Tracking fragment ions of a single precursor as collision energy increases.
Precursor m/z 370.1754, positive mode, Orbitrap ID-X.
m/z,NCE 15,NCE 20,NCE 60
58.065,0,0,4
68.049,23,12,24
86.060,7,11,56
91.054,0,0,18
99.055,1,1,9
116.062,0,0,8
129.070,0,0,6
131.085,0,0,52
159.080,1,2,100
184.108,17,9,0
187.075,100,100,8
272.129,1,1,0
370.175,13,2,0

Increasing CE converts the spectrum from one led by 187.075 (C12H11O2+) to one led by 159.080 (C11H11O+).
{"adduct": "[M+H]+", "fragments": "187.075 C12H11O2+; 184.108 C8H14N3O2+; 159.080 C11H11O+; 131.085 C10H11+; 86.060 C4H8NO+; 68.049 C4H6N+", "formula": "C20H23N3O4", "smiles": "CCc1nnc(C2CC(O)CN2C(=O)Cc2coc3cc(C)c(C)cc23)o1"}
